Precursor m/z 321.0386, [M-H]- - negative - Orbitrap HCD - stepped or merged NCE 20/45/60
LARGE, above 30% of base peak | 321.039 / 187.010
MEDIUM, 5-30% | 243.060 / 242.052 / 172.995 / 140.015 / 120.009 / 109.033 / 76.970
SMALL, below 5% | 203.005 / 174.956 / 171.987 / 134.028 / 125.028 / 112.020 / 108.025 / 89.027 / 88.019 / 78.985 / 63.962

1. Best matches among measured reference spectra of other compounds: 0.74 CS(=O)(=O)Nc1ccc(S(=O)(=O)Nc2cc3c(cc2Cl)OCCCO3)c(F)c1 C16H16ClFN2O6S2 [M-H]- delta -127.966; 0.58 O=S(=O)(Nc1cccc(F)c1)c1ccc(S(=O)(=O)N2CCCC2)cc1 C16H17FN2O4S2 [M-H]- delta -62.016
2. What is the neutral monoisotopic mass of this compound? 322.0457
3. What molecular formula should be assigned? C11H15FN2O4S2
4. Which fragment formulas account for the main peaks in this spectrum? 243.060 C10H12FN2O2S-; 242.052 C10H11FN2O2S-; 76.970 CHO2S-
5. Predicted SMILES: CS(=O)(=O)Nc1ccc(S(=O)(=O)N2CCCC2)c(F)c1
